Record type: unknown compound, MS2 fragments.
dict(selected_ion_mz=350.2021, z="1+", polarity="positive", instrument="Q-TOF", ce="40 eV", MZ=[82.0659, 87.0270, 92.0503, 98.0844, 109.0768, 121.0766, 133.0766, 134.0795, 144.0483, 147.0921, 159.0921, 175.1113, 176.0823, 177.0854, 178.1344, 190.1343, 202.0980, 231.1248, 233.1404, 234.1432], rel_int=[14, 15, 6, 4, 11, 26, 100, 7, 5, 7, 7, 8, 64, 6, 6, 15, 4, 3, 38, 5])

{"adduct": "[M+H]+", "fragments": "233.1404 C12H17N4O+; 190.1343 C11H16N3+; 176.0823 C9H10N3O+; 133.0766 C8H9N2+; 121.0766 C7H9N2+; 109.0768 C6H9N2+; 87.0270 C4H7S+; 82.0659 C5H8N+", "formula": "C17H27N5OS", "rdbe": "7", "smiles": "CN1CCN(c2ncccc2CNC(=O)N(C)C2CCSC2)CC1"}
